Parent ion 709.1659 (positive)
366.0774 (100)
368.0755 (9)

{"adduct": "[2M+Na]+", "formula": "C18H17NO4S", "instrument": "Bruker timsTOF Pro 2", "collision_energy": "20 eV", "ccs": "248.9"}
